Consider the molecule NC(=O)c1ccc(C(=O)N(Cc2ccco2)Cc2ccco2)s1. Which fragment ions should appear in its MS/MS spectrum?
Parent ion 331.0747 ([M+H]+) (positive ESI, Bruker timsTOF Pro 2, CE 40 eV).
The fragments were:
strong (>30%): 81.034
medium (5-30%): 153.996 110.990
